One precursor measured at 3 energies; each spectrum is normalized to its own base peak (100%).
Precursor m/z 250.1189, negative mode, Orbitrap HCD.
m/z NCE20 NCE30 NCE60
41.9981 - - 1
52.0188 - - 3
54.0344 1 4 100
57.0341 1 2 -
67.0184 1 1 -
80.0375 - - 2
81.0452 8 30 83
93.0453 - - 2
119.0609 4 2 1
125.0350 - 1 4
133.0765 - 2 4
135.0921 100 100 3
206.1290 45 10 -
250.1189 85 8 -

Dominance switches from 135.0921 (C8H11N2-) to 54.0344 (C3H4N-) across the collision energy range.
ADDUCT: [M-H]-
FRAGMENTS: 206.1290 C11H16N3O-; 135.0921 C8H11N2-; 81.0452 C4H5N2-; 54.0344 C3H4N-
FORMULA: C12H17N3O3
SMILES: O=C1CCC(C(=O)O)C(c2ccnn2C)N1CC
